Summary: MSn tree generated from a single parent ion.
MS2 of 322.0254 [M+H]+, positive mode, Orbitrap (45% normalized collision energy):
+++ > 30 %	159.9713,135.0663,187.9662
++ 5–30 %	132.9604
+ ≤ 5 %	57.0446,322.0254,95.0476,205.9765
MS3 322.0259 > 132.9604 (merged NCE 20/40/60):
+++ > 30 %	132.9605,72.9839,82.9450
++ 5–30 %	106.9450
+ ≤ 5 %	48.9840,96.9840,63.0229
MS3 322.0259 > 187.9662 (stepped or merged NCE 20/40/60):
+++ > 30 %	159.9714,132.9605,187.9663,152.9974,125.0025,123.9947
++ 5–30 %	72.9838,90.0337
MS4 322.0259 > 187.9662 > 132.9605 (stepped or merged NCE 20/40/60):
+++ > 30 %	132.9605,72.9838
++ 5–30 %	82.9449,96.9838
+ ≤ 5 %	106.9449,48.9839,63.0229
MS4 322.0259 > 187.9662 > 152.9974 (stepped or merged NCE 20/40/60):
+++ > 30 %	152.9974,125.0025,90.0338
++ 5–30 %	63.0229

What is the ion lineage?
C13H10Cl2N5O+ -(C6H6N4)-> C7H4Cl2NO+ -(C2HNO)-> C5H3Cl2+
C13H10Cl2N5O+ -(C6H6N4)-> C7H4Cl2NO+ -(Cl)-> C7H4ClNO+
Chemical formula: C13H9Cl2N5O. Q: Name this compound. N-(2,3-Dichlorophenyl)-3-methyl-[1,2,4]triazolo[4,3-b]pyridazine-6-carboxamide. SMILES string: Cc1nnc2ccc(C(=O)Nc3cccc(Cl)c3Cl)nn12.
